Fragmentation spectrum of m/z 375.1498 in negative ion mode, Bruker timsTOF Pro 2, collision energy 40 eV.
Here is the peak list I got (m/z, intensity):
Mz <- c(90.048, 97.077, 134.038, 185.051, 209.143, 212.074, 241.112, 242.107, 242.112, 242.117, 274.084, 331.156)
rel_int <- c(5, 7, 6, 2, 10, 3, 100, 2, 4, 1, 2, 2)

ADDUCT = [M-H]-
CANDIDATE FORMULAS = C18H24N4O3S (+0.4 ppm), C18H22ClFN6 (-2.1 ppm), C13H28O12 (-2.7 ppm), C10H23ClF2N8O3 (+5.6 ppm), C11H24F3N6O3P (-7.7 ppm); 100 CHNOPSFCl formulas within 10 ppm
FORMULA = C18H24N4O3S
SMILES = CC(C)Cn1c(SCc2ccc(C(=O)O)cc2)nnc1N1CCOCC1
